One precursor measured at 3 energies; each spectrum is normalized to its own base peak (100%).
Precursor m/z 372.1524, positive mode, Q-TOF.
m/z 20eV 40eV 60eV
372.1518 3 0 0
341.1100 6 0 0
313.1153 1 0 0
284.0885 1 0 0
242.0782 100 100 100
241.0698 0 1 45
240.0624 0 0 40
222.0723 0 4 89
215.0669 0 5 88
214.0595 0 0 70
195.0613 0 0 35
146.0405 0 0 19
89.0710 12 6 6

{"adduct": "[M+H]+", "formula": "C20H19F2N3O2", "smiles": "CNC(=O)CNC(=O)CCc1c(-c2ccc(F)cc2)[nH]c2ccc(F)cc12", "name": "3-[5-fluoro-2-(4-fluorophenyl)-1H-indol-3-yl]-N-[(methylcarbamoyl)methyl]propanamide"}
